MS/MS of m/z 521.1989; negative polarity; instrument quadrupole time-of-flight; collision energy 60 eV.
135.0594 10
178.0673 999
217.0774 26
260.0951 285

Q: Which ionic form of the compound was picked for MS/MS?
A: [2M-H]-
Q: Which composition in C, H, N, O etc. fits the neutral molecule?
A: C12H12FN5O
Q: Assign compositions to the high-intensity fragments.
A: 260.0951 C12H11FN5O-; 178.0673 C10H9FNO-
Q: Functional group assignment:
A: amide; benzene ring; aryl fluoride
Q: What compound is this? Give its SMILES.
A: C(NC(=O)C1CC1c1ccc(F)cc1)c1nnn[nH]1
